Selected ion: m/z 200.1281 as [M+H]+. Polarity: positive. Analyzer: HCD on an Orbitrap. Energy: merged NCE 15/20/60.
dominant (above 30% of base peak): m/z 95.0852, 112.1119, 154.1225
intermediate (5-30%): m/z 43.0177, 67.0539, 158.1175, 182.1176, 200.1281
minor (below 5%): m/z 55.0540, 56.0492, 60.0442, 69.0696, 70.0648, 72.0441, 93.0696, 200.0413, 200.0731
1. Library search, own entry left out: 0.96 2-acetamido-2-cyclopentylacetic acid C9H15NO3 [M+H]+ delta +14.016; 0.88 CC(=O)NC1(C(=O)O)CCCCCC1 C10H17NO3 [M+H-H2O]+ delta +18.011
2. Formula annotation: C10H17NO3
3. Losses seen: CH2O2 (formic acid (or H2O + CO)) to 154.1225
4. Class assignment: Organic acids and derivatives > Carboxylic acids and derivatives
5. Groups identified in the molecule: carboxylic acid; amide
6. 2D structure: CC(=O)NC1(C(=O)O)CCC(C)CC1
